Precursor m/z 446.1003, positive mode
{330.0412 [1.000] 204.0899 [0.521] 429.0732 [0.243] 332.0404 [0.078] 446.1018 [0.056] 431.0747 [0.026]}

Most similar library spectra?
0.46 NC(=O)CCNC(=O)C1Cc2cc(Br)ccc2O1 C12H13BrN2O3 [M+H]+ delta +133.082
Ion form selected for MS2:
[M+NH4]+
What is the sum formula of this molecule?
C18H15F3N2O5S
Write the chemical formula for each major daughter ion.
429.0732 C18H16F3N2O5S+; 330.0412 C14H11F3NO3S+
What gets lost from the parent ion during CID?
H3N (ammonia from the adduct) to 429.0732
Write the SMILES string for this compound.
O=C1CCC(=O)N1Cc1ccc(NS(=O)(=O)c2ccccc2OC(F)(F)F)cc1
MS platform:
Bruker timsTOF Pro 2
Collision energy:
20 eV
CCS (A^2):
192.9
